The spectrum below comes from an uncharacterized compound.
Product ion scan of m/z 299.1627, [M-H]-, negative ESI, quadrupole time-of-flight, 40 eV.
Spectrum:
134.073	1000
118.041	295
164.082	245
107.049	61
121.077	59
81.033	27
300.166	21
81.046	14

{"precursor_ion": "C15H19N6O-", "formula": "C15H20N6O", "smiles": "CN(C)c1ccc(C(=O)N2CCCCC2c2nc[nH]n2)cn1", "name": "N,N-dimethyl-5-[2-(1H-1,2,4-triazol-3-yl)piperidine-1-carbonyl]pyridin-2-amine"}
